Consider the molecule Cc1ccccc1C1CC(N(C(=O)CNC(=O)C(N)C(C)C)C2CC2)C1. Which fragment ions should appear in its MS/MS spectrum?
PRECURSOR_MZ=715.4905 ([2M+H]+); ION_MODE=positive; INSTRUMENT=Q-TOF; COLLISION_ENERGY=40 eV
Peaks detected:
mz,intensity,formula
145.101,58,C11H13+
157.098,112,C7H13N2O2+
202.159,999,C14H20N+
259.181,429,C16H23N2O+
358.250,359,C21H32N3O2+
Ion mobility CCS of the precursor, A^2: 260.7
